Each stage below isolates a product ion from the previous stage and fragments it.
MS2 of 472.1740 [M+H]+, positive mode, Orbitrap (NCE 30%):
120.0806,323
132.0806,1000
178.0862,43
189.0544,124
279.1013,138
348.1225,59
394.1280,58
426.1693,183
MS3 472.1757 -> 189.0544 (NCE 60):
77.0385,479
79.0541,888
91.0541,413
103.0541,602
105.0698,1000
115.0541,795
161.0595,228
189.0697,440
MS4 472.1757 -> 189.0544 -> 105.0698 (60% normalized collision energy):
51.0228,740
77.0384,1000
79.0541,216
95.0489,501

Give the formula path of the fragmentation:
C28H26NO6+ -(C17H17NO3)-> C11H9O3+ -(C3O3)-> C8H9+
Candidate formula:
C28H25NO6
Proposed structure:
Cc1c(Cc2ccccc2)c(=O)oc2cc(OCC(=O)NC(Cc3ccccc3)C(=O)O)ccc12
